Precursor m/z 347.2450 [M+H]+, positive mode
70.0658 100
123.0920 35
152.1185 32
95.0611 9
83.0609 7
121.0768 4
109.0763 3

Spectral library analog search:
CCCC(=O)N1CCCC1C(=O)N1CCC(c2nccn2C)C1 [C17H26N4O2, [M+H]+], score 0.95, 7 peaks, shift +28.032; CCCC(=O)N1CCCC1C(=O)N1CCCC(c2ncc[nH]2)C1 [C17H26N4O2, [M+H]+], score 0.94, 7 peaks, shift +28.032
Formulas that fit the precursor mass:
C16H31FN4O3 (-0.9 ppm), C19H30N4O2 (+2.4 ppm), C16H34N4O2S (-7.3 ppm), C16H31F5N2 (-8.7 ppm); 16 CHNOPSFCl formulas within 10 ppm
What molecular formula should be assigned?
C19H30N4O2
Are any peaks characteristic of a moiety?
70.0658 = pyrrolinium (proline/pyrrolidine immonium)
Any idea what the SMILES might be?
Cn1ccnc1C1CCN(C(=O)C2CCCN2C(=O)CC(C)(C)C)C1
Which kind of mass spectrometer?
Bruker timsTOF Pro 2
Which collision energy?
60 eV
Collision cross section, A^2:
183.2
